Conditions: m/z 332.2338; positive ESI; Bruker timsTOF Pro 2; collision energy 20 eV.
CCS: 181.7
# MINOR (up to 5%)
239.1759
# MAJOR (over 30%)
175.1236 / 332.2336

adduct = [M+H]+
neutral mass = 331.2260
formula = C19H29N3O2
fragments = 175.1236 C11H15N2+
smiles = CN(CC1CCCCO1)C(=O)C1CCCCN1Cc1cccnc1
